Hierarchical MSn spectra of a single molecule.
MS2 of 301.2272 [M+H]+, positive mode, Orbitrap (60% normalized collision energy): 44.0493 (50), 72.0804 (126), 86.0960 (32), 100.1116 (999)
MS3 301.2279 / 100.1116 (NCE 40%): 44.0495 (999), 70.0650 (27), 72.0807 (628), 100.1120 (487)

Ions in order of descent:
C19H29N2O+, minus C13H15NO gives C6H14N+
- Which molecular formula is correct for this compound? C19H28N2O
- What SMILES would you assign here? CCN(CC)C(C)C(=O)Nc1c2c(cc3c1CCC3)CCC2
